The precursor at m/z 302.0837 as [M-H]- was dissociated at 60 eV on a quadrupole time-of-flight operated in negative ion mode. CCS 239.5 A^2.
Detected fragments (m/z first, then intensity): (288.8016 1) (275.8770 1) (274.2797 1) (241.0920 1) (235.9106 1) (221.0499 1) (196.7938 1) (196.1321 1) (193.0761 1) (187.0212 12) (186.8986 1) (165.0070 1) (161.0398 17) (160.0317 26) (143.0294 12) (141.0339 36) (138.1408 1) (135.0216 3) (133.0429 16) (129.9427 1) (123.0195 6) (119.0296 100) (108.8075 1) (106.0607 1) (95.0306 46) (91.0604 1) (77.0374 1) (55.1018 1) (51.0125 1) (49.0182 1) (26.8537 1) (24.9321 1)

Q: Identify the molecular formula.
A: C16H14FNO4
Q: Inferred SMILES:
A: O=C(NC(C(=O)O)C1CC1)c1ccc(-c2ccc(F)cc2)o1
